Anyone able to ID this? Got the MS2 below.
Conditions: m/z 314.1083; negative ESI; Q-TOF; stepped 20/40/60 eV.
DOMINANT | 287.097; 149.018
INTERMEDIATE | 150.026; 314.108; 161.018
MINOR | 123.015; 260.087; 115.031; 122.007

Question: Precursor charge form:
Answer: [M-H]-
Question: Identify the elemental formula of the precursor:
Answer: C15H16N5OS-
Question: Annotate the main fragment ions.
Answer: 287.097 C14H15N4OS-, 161.018 C8H5N2S-, 150.026 C7H6N2S-, 149.018 C7H5N2S-
Question: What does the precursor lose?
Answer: CHN (hydrogen cyanide) to 287.097
Question: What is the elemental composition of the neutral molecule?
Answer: C15H17N5OS
Question: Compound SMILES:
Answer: Cc1n[nH]c(C)c1CC(=O)N1CCc2c(sc(N)c2C#N)C1
